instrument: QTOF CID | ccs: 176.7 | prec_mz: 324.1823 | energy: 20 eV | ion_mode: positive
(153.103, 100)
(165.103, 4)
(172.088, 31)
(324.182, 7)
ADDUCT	[M+H]+
FORMULA	C18H21N5O
FRAGMENTS	172.088 C10H10N3+; 165.103 C9H13N2O+; 153.103 C8H13N2O+
GROUPS	nitrile, pyridine, pyrazole
SMILES	c1c(C#N)c(NCC2CCOC2c2ccnn2C)nc2c1CCC2
